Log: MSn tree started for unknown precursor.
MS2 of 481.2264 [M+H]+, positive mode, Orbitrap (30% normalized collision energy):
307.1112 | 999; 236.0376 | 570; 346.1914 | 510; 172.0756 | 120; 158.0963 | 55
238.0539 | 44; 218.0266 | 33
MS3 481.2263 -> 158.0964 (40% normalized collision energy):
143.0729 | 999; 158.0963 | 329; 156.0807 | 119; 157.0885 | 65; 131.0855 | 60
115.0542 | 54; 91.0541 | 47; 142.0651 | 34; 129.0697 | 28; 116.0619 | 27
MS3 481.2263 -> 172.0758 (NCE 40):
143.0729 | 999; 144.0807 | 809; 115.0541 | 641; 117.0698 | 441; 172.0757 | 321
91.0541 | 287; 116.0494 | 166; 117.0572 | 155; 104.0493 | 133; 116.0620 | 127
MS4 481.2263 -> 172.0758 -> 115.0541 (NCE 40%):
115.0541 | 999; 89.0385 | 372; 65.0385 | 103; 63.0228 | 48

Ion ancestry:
C26H33N4O3S+ -(C15H21N3O3S)-> C11H12N+
C26H33N4O3S+ -(C15H23N3O2S)-> C11H10NO+ -(C2H3NO)-> C9H7+
- What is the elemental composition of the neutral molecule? C26H32N4O3S
- Structure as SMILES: Cc1ccc2[nH]cc(CCNC(=O)c3ccc(N4CCCC4)c(S(=O)(=O)N4CCCC4)c3)c2c1
- Best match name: N-[2-(5-METHYL-1H-INDOL-3-YL)ETHYL]-4-(PYRROLIDIN-1-YL)-3-(PYRROLIDINE-1-SULFONYL)BENZAMIDE
